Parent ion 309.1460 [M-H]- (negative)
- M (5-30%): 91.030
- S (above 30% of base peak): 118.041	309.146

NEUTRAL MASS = 310.1542
FORMULA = C16H18N6O
FRAGMENTS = 118.041 C6H4N3-; 91.030 C5H3N2-
SMILES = Cc1c(C2C(Nc3ccc(C#N)cn3)CC(=O)N2C)cnn1C
INSTRUMENT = Bruker timsTOF Pro 2
COLLISION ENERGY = stepped 20/40/60 eV
CCS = 186.5
